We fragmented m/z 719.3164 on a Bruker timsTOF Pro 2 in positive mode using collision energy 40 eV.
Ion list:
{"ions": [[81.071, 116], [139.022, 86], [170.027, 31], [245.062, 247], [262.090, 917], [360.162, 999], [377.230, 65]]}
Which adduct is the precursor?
[2M+H]+
What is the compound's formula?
C20H25NO3S
Which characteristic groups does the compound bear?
sulfone; alcohol; secondary amine; benzene ring
What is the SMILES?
Cc1ccc(S(=O)(=O)c2ccc(CNC3CC(O)C3(C)C)cc2)cc1
